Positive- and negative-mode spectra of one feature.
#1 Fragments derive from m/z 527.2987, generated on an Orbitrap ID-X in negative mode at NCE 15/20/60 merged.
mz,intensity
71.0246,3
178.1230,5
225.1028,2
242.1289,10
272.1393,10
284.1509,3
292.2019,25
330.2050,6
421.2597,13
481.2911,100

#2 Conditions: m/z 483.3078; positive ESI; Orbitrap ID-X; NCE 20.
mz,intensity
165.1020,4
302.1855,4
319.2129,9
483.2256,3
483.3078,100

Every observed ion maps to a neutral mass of 482.3005 from 527.2987 as [M+HCOO]-, 482.3005 from 483.3078 as [M+H]+.
Chemical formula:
C26H38N6O3
Exercise: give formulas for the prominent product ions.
from the [M+H]+ precursor, 319.2129 C17H27N4O2+, 302.1855 C17H24N3O2+, 165.1020 C9H13N2O+
Elucidated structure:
NC(=O)C(Cc1ccccc1)NC(=O)C(CCCN=C(N)N)NC(=O)C12CC3CC(CC(C3)C1)C2
